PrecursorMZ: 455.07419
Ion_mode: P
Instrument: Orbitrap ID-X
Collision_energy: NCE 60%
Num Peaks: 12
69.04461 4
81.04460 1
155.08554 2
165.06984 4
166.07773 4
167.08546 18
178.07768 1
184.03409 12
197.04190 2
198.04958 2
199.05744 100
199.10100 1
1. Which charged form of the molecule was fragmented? [M+H]+
2. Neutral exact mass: 454.0673
3. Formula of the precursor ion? C24H21Cl2N2OS+
4. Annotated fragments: 199.05744 C13H11S+; 184.03409 C12H8S+; 69.04461 C3H5N2+
5. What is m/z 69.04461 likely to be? C3H5N2+
6. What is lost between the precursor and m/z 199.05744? C11H10Cl2N2O
7. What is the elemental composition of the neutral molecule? C24H20Cl2N2OS
8. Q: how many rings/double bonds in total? 15
9. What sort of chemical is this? Organosulfur compounds > Thioethers > Aryl thioethers
10. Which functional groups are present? benzene ring; imidazole; aryl chloride
11. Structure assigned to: Fenticonazole
12. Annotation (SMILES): n1ccn(CC(OCc2ccc(Sc3ccccc3)cc2)c2ccc(Cl)cc2Cl)c1
